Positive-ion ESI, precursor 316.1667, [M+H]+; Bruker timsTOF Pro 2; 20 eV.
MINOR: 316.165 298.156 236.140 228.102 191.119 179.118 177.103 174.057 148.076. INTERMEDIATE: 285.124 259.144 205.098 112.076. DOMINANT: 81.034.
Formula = C17H21N3O3
Smiles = CNC(=O)c1cccc(CCNC(=O)N(C)Cc2ccco2)c1
